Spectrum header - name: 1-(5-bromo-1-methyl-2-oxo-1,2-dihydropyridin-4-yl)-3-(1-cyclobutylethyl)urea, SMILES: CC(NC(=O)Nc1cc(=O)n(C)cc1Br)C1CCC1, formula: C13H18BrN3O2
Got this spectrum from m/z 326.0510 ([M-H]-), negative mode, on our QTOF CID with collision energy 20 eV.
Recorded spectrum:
200.967 (999)
106.017 (59)
121.040 (51)
CCS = 193.9
